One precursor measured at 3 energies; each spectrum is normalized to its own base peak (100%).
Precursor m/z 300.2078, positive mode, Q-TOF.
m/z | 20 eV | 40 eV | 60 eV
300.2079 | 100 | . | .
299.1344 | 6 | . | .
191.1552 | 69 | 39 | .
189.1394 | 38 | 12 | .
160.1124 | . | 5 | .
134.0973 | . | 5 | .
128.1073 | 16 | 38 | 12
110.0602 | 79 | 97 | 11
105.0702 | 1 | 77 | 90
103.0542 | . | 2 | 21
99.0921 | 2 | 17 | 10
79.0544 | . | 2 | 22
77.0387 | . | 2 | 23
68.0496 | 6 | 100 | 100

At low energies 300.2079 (C18H26N3O+) dominates the spectrum; 68.0496 (C4H6N+) does so at high energies.
Which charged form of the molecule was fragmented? [M+H]+
What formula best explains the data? C18H25N3O
Structure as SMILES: Cc1noc(C)c1CN1CCN(CCc2ccccc2)CC1
